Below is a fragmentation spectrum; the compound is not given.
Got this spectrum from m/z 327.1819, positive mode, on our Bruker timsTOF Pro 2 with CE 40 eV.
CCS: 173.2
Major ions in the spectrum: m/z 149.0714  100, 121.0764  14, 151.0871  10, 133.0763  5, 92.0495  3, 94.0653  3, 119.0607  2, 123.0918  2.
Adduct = [M+H]+
Precursor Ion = C18H23N4O2+
Formula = C18H22N4O2
Smiles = CN(C)c1ccncc1C(=O)N1CCC(OCc2ccncc2)C1
